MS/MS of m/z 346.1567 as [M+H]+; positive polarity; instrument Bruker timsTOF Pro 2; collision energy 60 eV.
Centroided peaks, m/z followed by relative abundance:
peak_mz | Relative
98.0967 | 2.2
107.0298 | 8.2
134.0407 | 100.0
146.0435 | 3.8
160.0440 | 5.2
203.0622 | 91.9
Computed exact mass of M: 345.1489
State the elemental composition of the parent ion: C18H21FN3O3+
Top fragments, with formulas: 203.0622 C11H8FN2O+; 160.0440 C9H5FN2+
Label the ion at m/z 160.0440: C9H5FN2+
Assign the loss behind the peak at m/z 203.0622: C7H13NO2
Molecular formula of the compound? C18H20FN3O3
Degree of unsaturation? 10
Substructures: carboxylic acid; amide; benzene ring; pyrazole; aryl fluoride
Resolved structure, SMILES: Cn1nc(C(=O)NC2(C(=O)O)CCCCC2)cc1-c1ccc(F)cc1
